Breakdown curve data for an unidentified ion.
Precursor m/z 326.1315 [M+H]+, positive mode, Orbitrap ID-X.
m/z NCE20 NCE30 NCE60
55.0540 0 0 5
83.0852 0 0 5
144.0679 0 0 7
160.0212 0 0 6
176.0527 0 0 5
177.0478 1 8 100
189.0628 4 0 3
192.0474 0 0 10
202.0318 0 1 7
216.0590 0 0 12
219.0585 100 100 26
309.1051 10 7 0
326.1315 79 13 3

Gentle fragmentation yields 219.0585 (C11H11N2OS+) as the main ion, while stronger fragmentation makes 177.0478 (C9H9N2S+) the main ion.
{"fragments": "219.0585 C11H11N2OS+; 216.0590 C11H10N3S+; 177.0478 C9H9N2S+", "formula": "C18H19N3OS", "smiles": "Cc1ccc(NCc2nc3sc4c(c3c(=O)[nH]2)CCCC4)cc1", "name": "2-(4-toluidinomethyl)-5,6,7,8-tetrahydro[1]benzothieno[2,3-d]pyrimidin-4-ol"}
